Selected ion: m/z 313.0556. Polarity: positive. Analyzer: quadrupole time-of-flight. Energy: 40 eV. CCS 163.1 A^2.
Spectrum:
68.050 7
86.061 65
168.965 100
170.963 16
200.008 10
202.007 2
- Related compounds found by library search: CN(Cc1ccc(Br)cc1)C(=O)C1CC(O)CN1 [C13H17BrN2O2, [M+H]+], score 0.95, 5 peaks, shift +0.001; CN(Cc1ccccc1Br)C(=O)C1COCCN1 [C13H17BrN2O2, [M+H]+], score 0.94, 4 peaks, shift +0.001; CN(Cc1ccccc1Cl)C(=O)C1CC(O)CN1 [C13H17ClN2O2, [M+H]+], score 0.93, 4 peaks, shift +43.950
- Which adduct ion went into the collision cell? [M+H]+
- What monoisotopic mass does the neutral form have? 312.0473
- Molecular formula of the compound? C13H17BrN2O2
- Can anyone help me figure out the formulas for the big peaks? 200.008 C8H11BrN+, 168.965 C7H6Br+, 86.061 C4H8NO+, 68.050 C4H6N+
- In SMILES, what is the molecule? CN(Cc1ccccc1Br)C(=O)C1CC(O)CN1
- Compound: N-[(2-bromophenyl)methyl]-4-hydroxy-N-methylpyrrolidine-2-carboxamide
